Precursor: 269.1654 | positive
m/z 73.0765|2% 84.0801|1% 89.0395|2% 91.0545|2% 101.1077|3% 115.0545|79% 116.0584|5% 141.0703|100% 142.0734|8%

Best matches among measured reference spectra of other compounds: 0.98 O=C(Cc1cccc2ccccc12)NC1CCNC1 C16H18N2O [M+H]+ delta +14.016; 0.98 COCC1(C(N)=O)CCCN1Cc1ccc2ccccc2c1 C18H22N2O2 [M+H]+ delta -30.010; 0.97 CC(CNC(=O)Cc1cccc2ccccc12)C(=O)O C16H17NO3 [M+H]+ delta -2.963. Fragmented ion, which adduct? [M+H]+. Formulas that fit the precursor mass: C17H20N2O (+2.1 ppm), C14H21FN2O2 (-2.2 ppm), C7H18F2N8O (+3.6 ppm); 13 CHNOPSFCl formulas within 10 ppm. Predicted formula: C17H20N2O. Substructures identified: amide, secondary amine, benzene ring. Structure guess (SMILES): O=C(Cc1cccc2ccccc12)N1CCCNCC1. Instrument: Bruker timsTOF Pro 2. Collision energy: 60 eV. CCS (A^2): 158.6.
